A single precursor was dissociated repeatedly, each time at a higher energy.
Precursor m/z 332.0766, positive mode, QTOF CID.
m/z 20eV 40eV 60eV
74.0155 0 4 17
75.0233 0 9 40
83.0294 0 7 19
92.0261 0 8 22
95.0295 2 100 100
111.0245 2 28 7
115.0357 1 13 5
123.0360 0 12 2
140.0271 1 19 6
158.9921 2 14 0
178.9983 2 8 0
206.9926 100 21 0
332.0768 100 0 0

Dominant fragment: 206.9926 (C7H5F2O3S+) at low energy, 95.0295 (C6H4F+) at high energy.
Ion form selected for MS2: [M+H-H2O]+
Give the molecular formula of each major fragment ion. 206.9926 C7H5F2O3S+; 123.0360 C3H9NO2S+; 115.0357 C6H5F2+; 95.0295 C6H4F+; 92.0261 C6H4O+; 75.0233 C6H3+; 74.0155 C6H2+
What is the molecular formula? C14H17F2NO5S
Structure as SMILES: O=C(O)C1CCCC(NS(=O)(=O)c2ccccc2OC(F)F)C1
